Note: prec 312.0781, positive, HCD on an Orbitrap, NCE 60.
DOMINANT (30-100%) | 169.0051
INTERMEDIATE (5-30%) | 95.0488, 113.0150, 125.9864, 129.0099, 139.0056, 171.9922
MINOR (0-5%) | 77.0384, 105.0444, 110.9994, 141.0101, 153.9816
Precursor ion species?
[M+H]+
Neutral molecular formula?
C18H14ClNO2
Best-matching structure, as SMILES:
c1c(NC(=O)c2cc(Cl)ccc2OC)ccc2ccccc12
Name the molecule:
5-chloro-2-methoxy-N-(2-naphthyl)benzamide
